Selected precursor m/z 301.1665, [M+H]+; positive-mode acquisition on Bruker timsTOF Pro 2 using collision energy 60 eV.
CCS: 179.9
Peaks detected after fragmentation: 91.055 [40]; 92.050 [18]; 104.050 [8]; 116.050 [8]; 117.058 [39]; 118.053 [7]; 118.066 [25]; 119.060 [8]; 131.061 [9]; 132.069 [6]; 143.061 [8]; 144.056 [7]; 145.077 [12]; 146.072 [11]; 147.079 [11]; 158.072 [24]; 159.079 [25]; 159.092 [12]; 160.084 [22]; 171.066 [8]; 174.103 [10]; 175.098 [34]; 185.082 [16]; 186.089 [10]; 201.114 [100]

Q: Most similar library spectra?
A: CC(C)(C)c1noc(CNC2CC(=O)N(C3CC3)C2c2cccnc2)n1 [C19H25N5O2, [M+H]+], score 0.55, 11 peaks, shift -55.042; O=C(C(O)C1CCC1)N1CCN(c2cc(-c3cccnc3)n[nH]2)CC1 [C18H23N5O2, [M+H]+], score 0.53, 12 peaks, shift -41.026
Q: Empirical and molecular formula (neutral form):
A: C16H20N4O2
Q: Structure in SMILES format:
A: CC(OCC1CC1)C(=O)Nc1cccc(-c2nncn2C)c1
Q: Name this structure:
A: 2-(cyclopropylmethoxy)-N-[3-(4-methyl-4H-1,2,4-triazol-3-yl)phenyl]propanamide
